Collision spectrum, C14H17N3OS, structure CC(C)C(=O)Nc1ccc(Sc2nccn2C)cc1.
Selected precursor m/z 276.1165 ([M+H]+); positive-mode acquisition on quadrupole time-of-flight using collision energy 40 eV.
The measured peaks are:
    113.0174 [100] "C4H5N2S+"
    71.9906 [63]
    93.0577 [45] "C6H7N+"
    69.0453 [8] "C3H5N2+"
    206.0750 [6] "C10H12N3S+"
    86.0063 [4]
CCS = 169.8
